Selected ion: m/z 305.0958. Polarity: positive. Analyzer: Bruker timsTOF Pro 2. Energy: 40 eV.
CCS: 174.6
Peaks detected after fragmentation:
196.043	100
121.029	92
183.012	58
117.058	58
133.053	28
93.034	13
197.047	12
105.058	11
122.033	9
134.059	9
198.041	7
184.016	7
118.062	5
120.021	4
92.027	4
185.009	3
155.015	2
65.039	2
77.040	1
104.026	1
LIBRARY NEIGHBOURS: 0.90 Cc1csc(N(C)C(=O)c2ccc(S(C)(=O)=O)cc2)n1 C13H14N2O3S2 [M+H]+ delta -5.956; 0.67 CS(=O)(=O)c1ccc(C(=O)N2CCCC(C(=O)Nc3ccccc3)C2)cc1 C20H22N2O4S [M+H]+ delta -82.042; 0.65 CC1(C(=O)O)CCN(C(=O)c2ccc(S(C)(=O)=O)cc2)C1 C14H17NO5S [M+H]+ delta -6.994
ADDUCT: [M+H]+
NEUTRAL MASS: 304.0882
FORMULA: C15H16N2O3S
GROUPS: amide; sulfone; benzene ring; pyridine
SMILES: C(=O)(c1ccc(S(C)(=O)=O)cc1)N(C)c1cccc(C)n1
